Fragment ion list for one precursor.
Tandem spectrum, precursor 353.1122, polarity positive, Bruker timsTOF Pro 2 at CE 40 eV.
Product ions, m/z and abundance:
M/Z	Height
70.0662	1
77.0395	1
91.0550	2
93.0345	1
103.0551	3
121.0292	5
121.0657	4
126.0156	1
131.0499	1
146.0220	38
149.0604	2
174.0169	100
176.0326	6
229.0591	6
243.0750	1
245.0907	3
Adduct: [M+H]+
Formula: C17H15F3N2O3
Groups: amide, benzene ring, pyridine, trifluoromethyl
Smiles: CN(CC1COc2ccccc2O1)C(=O)c1ccc(C(F)(F)F)nc1
